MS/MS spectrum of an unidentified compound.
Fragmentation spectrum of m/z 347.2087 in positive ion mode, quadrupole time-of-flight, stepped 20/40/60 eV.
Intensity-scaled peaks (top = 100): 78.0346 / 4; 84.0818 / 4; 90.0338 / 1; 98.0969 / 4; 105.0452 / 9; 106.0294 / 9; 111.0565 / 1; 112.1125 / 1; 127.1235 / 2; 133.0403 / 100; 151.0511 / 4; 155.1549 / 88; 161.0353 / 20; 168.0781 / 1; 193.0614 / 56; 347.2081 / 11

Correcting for [M+H]+, the parent compound comes out at 347.2087 - 1.0073 = 346.2014 Da.
For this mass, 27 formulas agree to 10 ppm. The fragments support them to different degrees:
C18H26N4O3 +2.7 ppm, 98%
C23H26N2O -8.9 ppm, 71%
C15H28ClFN6 -9.8 ppm, 69%
The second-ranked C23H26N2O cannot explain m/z 193.0614, whereas C18H26N4O3 assigns it as C9H9N2O3+.
Most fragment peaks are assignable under C18H26N4O3, so it is kept (+2.7 ppm, RDBE 8).
MS2 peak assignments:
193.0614 C9H9N2O3+, loss of C9H18N2
161.0353 C8H5N2O2+, loss of C10H22N2O
155.1549 C9H19N2+, loss of C9H8N2O3
133.0403 C7H5N2O+, loss of C11H22N2O2
106.0294 C6H4NO+, loss of C12H23N3O2
Proposed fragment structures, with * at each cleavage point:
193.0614 *C(=O)Nc1cccc(CC(=O)OC)n1
161.0353 *C(=O)Cc1cccc(NC(*)=O)n1
155.1549 *N1C2CCC1CN(CC)CC2
We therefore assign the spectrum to CCN1CCC2CCC(C1)N2C(=O)Nc1cccc(CC(=O)OC)n1, a compound of formula C18H26N4O3.
